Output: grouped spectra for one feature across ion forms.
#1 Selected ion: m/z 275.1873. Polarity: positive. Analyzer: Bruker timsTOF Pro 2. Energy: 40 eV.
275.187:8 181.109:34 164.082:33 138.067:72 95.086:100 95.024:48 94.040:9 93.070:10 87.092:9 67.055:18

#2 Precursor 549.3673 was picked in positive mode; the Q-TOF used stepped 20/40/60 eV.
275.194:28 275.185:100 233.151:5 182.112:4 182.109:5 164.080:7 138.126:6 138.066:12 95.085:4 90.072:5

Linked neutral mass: 274.1800 from 275.1873 as [M+H]+, 274.1800 from 549.3673 as [2M+H]+
1. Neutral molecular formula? C15H22N4O
2. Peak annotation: from the [2M+H]+ precursor, 275.185 C15H23N4O+, 138.126 C9H16N+, 138.066 C6H8N3O+, 95.085 C7H11+
3. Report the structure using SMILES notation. O=C(c1cc[nH]n1)N1CCN(C2CC3CCC2C3)CC1
